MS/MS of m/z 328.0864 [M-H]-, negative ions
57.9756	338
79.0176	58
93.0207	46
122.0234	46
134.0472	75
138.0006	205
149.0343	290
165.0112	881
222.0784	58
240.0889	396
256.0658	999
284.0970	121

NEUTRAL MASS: 329.0946
FORMULA: C15H15N5O2S
FRAGMENTS: 284.0970 C14H14N5S-; 256.0658 C12H10N5S-; 165.0112 C5H3N5S-
SMILES: CC(Sc1nc2c(N)ncnc2n1Cc1ccccc1)C(=O)O
INSTRUMENT: Orbitrap ID-X, MSn scans merged into one pseudo-MS2
COLLISION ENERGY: stepped or merged NCE 15/20/40/60
